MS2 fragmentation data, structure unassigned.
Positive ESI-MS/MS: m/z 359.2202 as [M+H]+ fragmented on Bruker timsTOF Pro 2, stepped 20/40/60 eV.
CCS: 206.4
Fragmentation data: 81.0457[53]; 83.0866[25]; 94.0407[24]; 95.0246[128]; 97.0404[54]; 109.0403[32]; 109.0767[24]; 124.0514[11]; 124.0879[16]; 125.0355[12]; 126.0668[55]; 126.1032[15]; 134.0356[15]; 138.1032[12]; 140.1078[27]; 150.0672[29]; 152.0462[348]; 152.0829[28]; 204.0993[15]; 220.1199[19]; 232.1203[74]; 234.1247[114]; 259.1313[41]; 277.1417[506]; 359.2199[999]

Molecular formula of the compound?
C18H26N6O2
Detected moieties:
amide; pyrazole
Putative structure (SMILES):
CCc1nn(C)cc1NC(=O)c1cnn(CC(=O)NC2CCCCC2)c1
